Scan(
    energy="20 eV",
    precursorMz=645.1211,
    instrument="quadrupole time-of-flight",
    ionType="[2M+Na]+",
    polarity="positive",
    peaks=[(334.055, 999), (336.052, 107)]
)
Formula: C14H17NO3S2
Precursor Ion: C28H34N2NaO6S4+
